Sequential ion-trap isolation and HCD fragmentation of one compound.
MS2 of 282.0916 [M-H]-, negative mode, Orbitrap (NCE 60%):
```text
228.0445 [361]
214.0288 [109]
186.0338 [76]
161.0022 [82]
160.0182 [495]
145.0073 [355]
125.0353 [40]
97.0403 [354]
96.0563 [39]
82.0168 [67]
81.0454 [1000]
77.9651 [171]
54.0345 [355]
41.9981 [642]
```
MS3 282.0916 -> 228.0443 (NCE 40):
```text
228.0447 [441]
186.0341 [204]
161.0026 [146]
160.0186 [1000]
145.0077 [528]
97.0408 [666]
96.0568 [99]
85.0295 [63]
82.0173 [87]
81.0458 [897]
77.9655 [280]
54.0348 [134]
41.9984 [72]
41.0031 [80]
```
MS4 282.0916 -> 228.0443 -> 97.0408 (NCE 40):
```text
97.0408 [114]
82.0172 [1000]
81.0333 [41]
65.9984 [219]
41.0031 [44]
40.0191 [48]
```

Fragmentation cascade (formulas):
C12H16N3O3S- -(C4H6)-> C8H10N3O3S-
Question: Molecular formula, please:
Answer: C12H17N3O3S
Question: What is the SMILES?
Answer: CC1CC=CCC1C(=O)NS(=O)(=O)c1ccnn1C
